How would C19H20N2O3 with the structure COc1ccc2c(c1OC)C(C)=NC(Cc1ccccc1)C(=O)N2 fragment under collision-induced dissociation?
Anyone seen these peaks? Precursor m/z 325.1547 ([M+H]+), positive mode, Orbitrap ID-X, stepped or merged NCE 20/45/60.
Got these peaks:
• 176.0343 [297]
• 176.0575 [182]
• 176.0711 [138]
• 191.0579 [213]
• 191.0813 [331]
• 204.0530 [324]
• 219.0766 [348]
• 325.1548 [999]
